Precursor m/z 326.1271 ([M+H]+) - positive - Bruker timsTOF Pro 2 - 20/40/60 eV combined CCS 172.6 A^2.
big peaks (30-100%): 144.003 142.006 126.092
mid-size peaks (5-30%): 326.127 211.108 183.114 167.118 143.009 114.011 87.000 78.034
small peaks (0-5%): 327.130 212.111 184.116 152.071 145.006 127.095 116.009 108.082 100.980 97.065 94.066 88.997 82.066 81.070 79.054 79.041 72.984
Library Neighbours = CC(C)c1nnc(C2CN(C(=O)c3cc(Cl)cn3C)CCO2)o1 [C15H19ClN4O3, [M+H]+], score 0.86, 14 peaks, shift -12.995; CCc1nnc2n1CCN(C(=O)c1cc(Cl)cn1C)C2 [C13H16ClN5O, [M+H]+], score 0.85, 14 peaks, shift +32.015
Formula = C15H20ClN3O3
Fragments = 211.108 C10H15N2O3+, 183.114 C9H15N2O2+, 167.118 C9H15N2O+, 142.006 C6H5ClNO+, 126.092 C7H12NO+, 114.011 C5H5ClN+, 97.065 C6H9O+, 78.034 C5H4N+
Rdbe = 7
Smiles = CNC(=O)C12CCOCC1CN(C(=O)c1cc(Cl)cn1C)C2
